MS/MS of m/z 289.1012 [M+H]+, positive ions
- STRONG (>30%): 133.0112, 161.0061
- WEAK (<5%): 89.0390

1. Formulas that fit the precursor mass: C15H13F5 (+0.6 ppm), C15H16N2O2S (+2.3 ppm), C10H17ClN6S (+5.3 ppm), C8H19ClFN4O2P (+7.3 ppm); 42 CHNOPSFCl formulas within 10 ppm
2. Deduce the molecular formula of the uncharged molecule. C15H16N2O2S
3. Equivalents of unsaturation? 9
4. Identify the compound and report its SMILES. NC(=O)C1CCCN(C(=O)c2ccc3sccc3c2)C1
5. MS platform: Bruker timsTOF Pro 2
6. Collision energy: 40 eV
7. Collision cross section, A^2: 234.7
